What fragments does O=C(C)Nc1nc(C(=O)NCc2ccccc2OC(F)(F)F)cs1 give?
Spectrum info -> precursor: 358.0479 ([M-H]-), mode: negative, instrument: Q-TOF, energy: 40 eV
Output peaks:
{"mz": [141.0127, 84.9900, 107.0250, 230.0390, 83.0243, 99.0020, 141.0000, 81.9753, 358.0461, 316.0357, 70.9829, 114.0032, 82.0298, 71.9904, 65.0139, 331.0397],
 "intensity": [100.0, 84.1, 71.5, 54.6, 34.5, 26.7, 21.8, 21.2, 18.7, 14.0, 13.9, 11.2, 10.1, 5.5, 5.0, 4.5],
 "assignment": ["C5H5N2OS-", "CF3O-", "", "C11H8N3OS-", "", "C3H3N2S-", "", "C3NS-", "C14H11F3N3O3S-", "C12H9F3N3O2S-", "", "", "", "", "", ""]}
CCS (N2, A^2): 182.8
